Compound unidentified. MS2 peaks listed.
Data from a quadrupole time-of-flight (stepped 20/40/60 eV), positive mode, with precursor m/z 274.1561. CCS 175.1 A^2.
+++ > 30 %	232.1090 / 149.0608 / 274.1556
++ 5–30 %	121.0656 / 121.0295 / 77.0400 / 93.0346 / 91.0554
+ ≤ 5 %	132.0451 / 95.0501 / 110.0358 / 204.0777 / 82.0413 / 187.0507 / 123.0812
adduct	[M+H]+
formula	C15H19N3O2
smiles	CCOc1cccc(C(=O)Nc2cnn(C(C)C)c2)c1
